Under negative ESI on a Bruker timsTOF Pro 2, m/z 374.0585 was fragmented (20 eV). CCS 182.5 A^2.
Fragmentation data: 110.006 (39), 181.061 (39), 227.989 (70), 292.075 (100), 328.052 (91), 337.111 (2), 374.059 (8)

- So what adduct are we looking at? [M+HCOO]-
- Neutral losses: CH2O2 (formic acid from the adduct) to 328.052
- Write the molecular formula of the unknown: C13H16ClN3O3S
- Deduced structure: O=C(NCCCN1C(=O)CCC1=O)NCc1ccc(Cl)s1
